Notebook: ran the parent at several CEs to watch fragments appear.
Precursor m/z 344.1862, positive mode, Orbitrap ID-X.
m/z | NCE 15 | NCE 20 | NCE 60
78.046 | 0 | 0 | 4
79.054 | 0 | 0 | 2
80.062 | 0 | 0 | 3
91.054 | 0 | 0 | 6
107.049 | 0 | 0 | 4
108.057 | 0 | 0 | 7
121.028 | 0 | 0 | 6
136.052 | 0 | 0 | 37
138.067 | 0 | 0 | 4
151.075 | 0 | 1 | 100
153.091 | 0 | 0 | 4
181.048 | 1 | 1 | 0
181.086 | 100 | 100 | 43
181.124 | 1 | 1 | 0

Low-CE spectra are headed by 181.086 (C10H13O3+); high-CE spectra are headed by 151.075 (C9H11O2+).
- Precursor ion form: [M+H]+
- Annotate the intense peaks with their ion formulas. 181.086 C10H13O3+, 151.075 C9H11O2+, 136.052 C8H8O2+
- Identify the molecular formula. C20H25NO4
- Identify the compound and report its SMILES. COc1cc(OC)c(OC)cc1CNCC1OCCc2ccccc21
